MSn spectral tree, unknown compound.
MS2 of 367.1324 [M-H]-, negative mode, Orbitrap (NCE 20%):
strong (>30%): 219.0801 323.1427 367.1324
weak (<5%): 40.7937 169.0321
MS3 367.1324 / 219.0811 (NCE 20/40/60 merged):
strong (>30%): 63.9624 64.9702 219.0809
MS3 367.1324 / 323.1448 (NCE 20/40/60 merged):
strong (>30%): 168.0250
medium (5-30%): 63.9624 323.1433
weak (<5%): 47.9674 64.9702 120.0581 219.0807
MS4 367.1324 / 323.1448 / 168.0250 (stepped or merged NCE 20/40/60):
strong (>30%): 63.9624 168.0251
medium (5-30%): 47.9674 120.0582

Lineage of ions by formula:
C17H23N2O5S-, minus C9H8O2 gives C8H15N2O3S-
C17H23N2O5S-, minus CO2 gives C16H23N2O3S-, minus C8H15N2O gives C8H8O2S-
What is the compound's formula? C17H24N2O5S
Suggested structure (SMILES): OC(=O)c1cc(S(=O)(=O)N2CCC3OCCN(C)C3C2)cc(C)c1C
